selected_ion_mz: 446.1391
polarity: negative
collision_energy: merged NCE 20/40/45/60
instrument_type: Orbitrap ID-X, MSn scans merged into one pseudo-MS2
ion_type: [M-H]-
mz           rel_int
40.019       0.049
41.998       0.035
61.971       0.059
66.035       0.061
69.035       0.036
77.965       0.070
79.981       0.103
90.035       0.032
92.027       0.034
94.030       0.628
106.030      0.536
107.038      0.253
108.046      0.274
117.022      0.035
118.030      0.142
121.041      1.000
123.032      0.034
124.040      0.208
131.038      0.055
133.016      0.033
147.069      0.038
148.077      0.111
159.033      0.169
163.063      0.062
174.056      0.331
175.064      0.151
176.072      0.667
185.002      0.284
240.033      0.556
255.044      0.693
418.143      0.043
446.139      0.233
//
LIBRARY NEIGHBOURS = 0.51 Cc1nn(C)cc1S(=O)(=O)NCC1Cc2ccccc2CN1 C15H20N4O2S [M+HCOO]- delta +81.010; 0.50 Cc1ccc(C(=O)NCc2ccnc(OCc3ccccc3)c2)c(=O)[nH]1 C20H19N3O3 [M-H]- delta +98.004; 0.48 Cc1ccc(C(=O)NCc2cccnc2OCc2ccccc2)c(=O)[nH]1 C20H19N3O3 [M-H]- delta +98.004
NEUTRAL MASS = 447.1464
FORMULA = C21H25N3O6S
NAME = 1-[(2-ETHYL-3-OXO-3,4-DIHYDRO-2H-1,4-BENZOXAZIN-6-YL)SULFONYL]-N-[(FURAN-2-YL)METHYL]PIPERIDINE-4-CARBOXAMIDE
SMILES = N1(S(=O)(=O)c2ccc3c(c2)NC(=O)C(CC)O3)CCC(C(=O)NCc2ccco2)CC1
